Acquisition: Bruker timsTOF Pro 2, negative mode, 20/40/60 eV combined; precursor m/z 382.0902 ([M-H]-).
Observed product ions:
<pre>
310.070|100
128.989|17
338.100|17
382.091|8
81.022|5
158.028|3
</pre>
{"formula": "C16H21N3O4S2", "name": "1-ethyl-4-({4-[(thiophen-2-yl)methyl]piperazin-1-yl}sulfonyl)-1H-pyrrole-2-carboxylic acid", "smiles": "CCn1cc(S(=O)(=O)N2CCN(Cc3cccs3)CC2)cc1C(=O)O"}
